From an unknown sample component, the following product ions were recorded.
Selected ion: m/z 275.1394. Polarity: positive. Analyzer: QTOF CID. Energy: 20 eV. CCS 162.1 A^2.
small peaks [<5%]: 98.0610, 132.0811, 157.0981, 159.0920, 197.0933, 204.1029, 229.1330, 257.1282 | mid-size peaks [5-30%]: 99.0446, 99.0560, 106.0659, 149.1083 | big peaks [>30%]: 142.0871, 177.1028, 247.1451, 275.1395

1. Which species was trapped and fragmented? [M+H]+
2. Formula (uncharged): C15H18N2O3
3. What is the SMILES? O=C1NCCN(C(=O)C2CCOC2)C1c1ccccc1
4. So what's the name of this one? 4-(oxolane-3-carbonyl)-3-phenylpiperazin-2-one
